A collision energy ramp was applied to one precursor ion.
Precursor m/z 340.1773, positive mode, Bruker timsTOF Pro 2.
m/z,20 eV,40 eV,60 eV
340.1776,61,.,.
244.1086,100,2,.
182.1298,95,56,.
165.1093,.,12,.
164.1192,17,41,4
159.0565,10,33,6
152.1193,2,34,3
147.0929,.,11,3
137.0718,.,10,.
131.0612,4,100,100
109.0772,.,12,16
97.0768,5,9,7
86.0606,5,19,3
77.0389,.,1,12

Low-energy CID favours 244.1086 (C13H14N3O2+), whereas high-energy CID favours 131.0612 (C8H7N2+).
Adduct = [M+H]+
Fragments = 244.1086 C13H14N3O2+; 182.1298 C9H16N3O+; 164.1192 C9H14N3+; 159.0565 C9H7N2O+; 152.1193 C8H14N3+; 147.0929 C9H11N2+; 131.0612 C8H7N2+; 109.0772 C6H9N2+
Formula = C18H21N5O2
Smiles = O=C(Cc1ccc2cn[nH]c2c1)NC1CCOC1c1cnn(C)c1C
Name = N-[(2R,3S)-2-(1,5-dimethyl-1H-pyrazol-4-yl)oxolan-3-yl]-2-(1H-indazol-6-yl)acetamide
